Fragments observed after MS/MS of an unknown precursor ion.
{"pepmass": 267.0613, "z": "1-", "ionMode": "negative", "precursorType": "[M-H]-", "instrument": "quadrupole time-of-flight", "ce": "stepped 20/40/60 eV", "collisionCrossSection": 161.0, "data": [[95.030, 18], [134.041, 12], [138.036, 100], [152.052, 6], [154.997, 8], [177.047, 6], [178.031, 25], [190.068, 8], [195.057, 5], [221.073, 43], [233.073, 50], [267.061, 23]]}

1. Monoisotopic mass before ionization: 268.0682
2. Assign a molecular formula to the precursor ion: C12H12FN2O2S-
3. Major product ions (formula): 233.073 C12H10FN2O2-; 221.073 C11H10FN2O2-; 178.031 C9H5FNO2-; 138.036 C7H5FNO-; 95.030 C6H4F-
4. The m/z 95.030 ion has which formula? C6H4F-
5. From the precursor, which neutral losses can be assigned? H2S (hydrogen sulfide) to 233.073
6. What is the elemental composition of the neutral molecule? C12H13FN2O2S
7. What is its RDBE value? 7
8. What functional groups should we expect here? amide, thioether, benzene ring, aryl fluoride
9. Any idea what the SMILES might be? C(NC(=O)c1ccc(F)cc1)C(=O)NC1CSC1
10. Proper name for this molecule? 2-[(4-fluorophenyl)formamido]-N-(thietan-3-yl)acetamide
